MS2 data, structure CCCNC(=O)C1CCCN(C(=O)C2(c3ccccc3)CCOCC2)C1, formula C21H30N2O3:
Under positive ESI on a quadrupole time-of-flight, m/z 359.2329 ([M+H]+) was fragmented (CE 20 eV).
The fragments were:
**high [over 30%]** 359.2335,171.1499,161.0972,153.1396
**low [up to 5%]** 300.1605,143.0864,131.0864,117.0709
